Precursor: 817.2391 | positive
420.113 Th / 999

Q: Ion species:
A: [2M+Na]+
Q: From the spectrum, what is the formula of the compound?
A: C18H18F3N3O4
Q: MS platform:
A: Bruker timsTOF Pro 2
Q: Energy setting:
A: 20 eV
Q: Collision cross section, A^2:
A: 261.0
